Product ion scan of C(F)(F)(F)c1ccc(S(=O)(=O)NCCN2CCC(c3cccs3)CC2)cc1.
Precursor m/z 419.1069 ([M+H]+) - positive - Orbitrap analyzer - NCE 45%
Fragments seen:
56.0494 0.06 "C3H6N+"
58.0650 0.38 "C3H8N+"
84.0806 0.41 "C5H10N+"
109.0104 0.08 "C6H5S+"
125.1071 0.05 "C7H13N2+"
137.0417 0.06 "C8H9S+"
163.0360 0.03
168.0842 0.17 "C9H14NS+"
173.0322 0.13
180.0842 0.22 "C10H14NS+"
194.0997 1.00 "C11H16NS+"
208.9881 0.23 "C7H4F3O2S+"
252.0299 0.19 "C9H9F3NO2S+"
281.0574 0.03
335.1038 0.05 "C14H18F3N2O2S+"
419.1066 0.59 "C18H22F3N2O2S2+"
